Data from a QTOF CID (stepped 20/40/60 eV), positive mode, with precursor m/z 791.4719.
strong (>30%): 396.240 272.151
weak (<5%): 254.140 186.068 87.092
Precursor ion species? [2M+H]+
Anyone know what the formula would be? C22H29N5O2
What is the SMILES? Cc1ccc(-n2cnnc2)c(C(=O)N2CCN(C(=O)CCC3CCCC3)CC2)c1
